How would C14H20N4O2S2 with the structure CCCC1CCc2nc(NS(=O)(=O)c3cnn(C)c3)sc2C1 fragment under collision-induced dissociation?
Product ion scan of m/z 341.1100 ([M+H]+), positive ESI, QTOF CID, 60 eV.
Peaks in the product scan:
(82.053,4) C4H6N2+,
(84.003,7),
(84.998,3) C3H3NS+,
(86.006,4),
(93.045,2),
(99.014,29) C4H5NS+,
(125.017,6) C5H5N2S+,
(126.025,100) C5H6N2S+,
(128.021,5),
(153.048,2) C7H9N2S+
Collision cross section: 183.5
